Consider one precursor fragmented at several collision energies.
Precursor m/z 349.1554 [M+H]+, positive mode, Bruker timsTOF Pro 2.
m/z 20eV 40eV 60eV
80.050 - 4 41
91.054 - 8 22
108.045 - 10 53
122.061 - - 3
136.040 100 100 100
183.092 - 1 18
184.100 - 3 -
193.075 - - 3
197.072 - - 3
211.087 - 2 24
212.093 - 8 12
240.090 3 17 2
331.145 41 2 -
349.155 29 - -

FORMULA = C21H20N2O3
SMILES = O(Cc1ccccc1)c1ccc(NC(=O)c2ccc(C)[nH]c2=O)c(C)c1
